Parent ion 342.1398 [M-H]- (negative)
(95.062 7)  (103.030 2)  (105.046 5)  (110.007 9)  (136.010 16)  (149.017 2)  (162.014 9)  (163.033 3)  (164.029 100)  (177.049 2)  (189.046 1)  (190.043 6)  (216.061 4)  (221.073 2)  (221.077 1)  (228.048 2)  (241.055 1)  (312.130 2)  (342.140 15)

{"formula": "C17H21N5OS", "fragments": "216.061 C11H10N3S-; 190.043 C9H8N3S-; 164.029 C7H6N3S-; 162.014 C7H4N3S-; 136.010 C6H4N2S-; 105.046 C6H5N2-; 95.062 C5H7N2-", "smiles": "CCn1cc(C2OCCCC2Nc2ncnc3sc(C)cc23)cn1", "instrument": "Bruker timsTOF Pro 2", "collision_energy": "40 eV", "ccs": "184.9"}
